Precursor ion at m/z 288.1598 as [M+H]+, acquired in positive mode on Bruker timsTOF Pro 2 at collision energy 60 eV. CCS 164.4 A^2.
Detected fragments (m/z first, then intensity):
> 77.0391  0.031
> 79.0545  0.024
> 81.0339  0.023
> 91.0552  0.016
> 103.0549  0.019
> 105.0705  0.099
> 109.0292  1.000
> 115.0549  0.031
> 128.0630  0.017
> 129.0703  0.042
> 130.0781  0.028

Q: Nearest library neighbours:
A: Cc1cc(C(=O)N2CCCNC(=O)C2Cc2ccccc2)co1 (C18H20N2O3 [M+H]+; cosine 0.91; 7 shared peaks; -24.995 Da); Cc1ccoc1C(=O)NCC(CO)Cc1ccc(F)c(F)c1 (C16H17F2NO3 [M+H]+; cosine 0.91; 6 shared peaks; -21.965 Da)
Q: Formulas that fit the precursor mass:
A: C8H23FN5O3P (+0.9 ppm), C17H21NO3 (+1.3 ppm), C15H23F2NS (+2.1 ppm), C14H22FNO4 (-2.7 ppm), C10H18FN7O2 (+6.7 ppm); 16 CHNOPSFCl formulas within 10 ppm
Q: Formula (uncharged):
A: C17H21NO3
Q: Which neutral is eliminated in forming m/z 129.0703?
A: C7H13NO3
Q: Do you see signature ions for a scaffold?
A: 77.0391 = phenyl
Q: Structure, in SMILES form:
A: Cc1ccc(CC(CO)CNC(=O)c2ccoc2C)cc1
